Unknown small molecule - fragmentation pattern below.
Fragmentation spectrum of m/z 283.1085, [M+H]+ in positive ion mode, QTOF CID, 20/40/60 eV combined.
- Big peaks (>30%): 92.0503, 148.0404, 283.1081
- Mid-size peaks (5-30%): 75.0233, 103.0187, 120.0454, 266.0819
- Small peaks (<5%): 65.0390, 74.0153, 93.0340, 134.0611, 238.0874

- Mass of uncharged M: 282.1004
- Report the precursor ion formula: C16H15N2O3+
- Give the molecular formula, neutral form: C16H14N2O3
- Does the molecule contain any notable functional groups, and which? amide; benzene ring
- 2D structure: NC(=O)c1cccc(C(=O)N2CCOc3ccccc32)c1
- What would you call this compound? 3-(3,4-dihydro-2H-1,4-benzoxazine-4-carbonyl)benzamide
